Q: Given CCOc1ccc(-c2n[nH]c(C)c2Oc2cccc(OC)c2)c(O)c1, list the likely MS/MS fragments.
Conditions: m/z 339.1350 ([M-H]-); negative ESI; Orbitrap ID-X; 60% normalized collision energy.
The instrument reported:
Peak	MZ	norm. int.
1	90.0341	8
2	108.0208	6
3	123.0442	5
4	124.0758	10
5	134.0236	100
6	159.0552	21
7	162.0184	4
8	187.0499	5
9	203.0447	25
10	240.0649	4
